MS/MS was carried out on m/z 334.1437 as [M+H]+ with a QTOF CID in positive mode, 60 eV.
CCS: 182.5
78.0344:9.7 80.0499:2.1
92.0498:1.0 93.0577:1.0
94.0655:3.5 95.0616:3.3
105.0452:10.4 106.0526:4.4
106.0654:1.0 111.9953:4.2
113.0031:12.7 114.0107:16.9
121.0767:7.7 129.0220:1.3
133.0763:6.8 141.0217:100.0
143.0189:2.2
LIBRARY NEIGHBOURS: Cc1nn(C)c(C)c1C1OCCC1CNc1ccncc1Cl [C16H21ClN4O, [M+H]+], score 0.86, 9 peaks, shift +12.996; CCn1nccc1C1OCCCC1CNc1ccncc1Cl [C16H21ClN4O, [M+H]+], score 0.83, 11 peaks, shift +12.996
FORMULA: C16H20ClN5O
NAME: (5R,6S)-5-{[(3-chloropyridin-4-yl)amino]methyl}-1-methyl-6-(1-methyl-1H-pyrazol-4-yl)piperidin-2-one
SMILES: CN1C(=O)CCC(CNc2ccncc2Cl)C1c1cnn(C)c1
